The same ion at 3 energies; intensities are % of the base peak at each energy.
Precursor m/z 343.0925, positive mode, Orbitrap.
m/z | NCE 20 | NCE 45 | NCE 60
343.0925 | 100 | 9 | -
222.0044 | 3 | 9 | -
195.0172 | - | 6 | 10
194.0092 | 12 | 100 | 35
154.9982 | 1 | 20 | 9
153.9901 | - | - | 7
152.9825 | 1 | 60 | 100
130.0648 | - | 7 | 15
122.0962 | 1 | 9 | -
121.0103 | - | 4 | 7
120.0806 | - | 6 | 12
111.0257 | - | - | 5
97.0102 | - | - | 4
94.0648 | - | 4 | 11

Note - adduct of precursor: [M+H]+. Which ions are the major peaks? 194.0092 C9H8NS2+, 130.0648 C9H8N+, 120.0806 C8H10N+, 94.0648 C6H8N+. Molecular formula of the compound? C18H18N2OS2. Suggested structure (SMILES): CCc1ccccc1NC(=O)Cc1sc(C)nc1-c1cccs1.
